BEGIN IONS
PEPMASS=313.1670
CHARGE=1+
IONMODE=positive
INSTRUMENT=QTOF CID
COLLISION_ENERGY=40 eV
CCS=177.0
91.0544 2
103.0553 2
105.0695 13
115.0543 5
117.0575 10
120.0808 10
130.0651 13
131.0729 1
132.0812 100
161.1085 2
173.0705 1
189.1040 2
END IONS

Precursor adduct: [M+H]+. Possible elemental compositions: C16H25ClN2O2 (-2.3 ppm), C8H22FN8O2P (+3.2 ppm), C17H20N4O2 (+3.5 ppm), C14H24ClF3N2 (+5.5 ppm); 31 CHNOPSFCl formulas within 10 ppm. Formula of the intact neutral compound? C17H20N4O2. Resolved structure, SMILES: n1oc(C2CCC2)nc1CN1CC(=O)NCC1c1ccccc1.
